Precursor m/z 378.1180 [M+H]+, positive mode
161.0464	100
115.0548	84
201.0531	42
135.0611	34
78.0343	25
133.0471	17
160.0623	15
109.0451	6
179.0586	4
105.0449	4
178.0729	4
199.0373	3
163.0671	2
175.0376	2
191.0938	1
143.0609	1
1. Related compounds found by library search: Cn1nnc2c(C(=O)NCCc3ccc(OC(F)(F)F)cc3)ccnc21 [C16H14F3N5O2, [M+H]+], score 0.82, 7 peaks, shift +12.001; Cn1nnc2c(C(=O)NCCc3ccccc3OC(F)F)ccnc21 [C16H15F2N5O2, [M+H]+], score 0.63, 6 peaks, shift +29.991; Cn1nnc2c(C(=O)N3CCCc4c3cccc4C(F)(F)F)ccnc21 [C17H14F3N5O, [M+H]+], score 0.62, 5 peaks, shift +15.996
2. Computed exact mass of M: 377.1100
3. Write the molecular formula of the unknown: C17H14F3N5O2
4. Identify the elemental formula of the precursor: C17H15F3N5O2+
5. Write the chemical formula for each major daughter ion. 201.0531 C10H8F3O+; 161.0464 C7H5N4O+; 160.0623 C7H6N5+; 115.0548 C9H7+
6. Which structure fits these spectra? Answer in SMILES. Cn1nnc2c(C(=O)NC3(c4ccc(OC(F)(F)F)cc4)CC3)ccnc21
7. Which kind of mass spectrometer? Bruker timsTOF Pro 2
8. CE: 40 eV
9. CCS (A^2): 189.5
